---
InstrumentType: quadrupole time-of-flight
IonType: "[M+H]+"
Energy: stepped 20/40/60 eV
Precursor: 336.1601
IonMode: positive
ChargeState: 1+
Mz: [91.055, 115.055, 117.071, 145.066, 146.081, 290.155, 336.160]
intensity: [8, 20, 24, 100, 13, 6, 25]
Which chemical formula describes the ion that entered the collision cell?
C21H22NO3+
Annotate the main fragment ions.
145.066 C10H9O+; 117.071 C9H9+; 115.055 C9H7+
m/z 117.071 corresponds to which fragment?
C9H9+
What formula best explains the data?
C21H21NO3
Substructure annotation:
carboxylic acid, amide, benzene ring, pyrrolidine
Translate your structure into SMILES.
C1CCc2ccc(C(=O)N3CCC(C(=O)O)(c4ccccc4)C3)cc21
